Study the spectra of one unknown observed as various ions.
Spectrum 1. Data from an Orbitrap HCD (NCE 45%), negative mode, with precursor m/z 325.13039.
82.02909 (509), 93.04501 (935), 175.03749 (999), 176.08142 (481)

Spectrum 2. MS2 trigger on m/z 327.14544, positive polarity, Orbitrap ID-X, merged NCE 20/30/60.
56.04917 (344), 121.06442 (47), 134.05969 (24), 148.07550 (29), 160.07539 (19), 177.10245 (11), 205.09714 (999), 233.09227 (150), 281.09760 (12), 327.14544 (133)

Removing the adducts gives 326.1377 from 325.13039 as [M-H]-; 326.1382 from 327.14544 as [M+H]+.
Q: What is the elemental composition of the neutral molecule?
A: C17H18N4O3
Q: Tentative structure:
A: COc1ccccc1N1CCN(CC(=O)Nc2cccnc2)C1=O
